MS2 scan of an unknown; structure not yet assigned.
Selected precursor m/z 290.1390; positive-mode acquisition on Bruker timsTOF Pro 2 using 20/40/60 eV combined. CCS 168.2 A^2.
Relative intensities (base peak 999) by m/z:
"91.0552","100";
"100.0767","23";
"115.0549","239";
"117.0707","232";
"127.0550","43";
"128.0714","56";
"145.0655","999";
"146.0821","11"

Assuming [M+H]+, subtracting the adduct gives 290.1390 - 1.0073 = 289.1317 Da for the neutral.
22 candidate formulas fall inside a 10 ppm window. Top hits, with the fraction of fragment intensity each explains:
C7H21FN5O4P +0.7 ppm, 97%
C16H19NO4 +1.1 ppm, 100%
C14H16FN5O -7.5 ppm, 96%
Chosen: C16H19NO4. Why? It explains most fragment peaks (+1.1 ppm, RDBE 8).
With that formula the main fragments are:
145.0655 C10H9O+, loss of C6H11NO3
128.0714 C6H10NO2+, loss of C10H10O2
127.0550 C10H7+, loss of C6H13NO4
117.0707 C9H9+, loss of C7H11NO4
115.0549 C9H7+, loss of C7H13NO4
91.0552 C7H7+, loss of C9H13NO4
Bond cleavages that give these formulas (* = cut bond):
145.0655 *C(C)c1cc2ccccc2o1
128.0714 *C(=O)CCCC(=O)N(*)C
The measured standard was 4-{[1-(1-benzofuran-2-yl)ethyl](methyl)carbamoyl}butanoic acid (C16H19NO4), SMILES CC(c1cc2ccccc2o1)N(C)C(=O)CCCC(=O)O.
